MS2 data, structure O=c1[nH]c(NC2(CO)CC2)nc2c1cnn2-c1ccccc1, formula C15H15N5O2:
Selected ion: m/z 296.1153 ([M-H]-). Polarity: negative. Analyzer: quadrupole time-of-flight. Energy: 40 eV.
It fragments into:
Big peaks, 30-100%: m/z 226.073,238.073,141.045,111.056
Mid-size peaks, 5-30%: m/z 250.073,83.061,211.063,82.016,81.045,184.051,268.120,183.066,240.089,93.045,209.046,263.081,278.104,266.104,117.046,168.057
CCS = 173.5
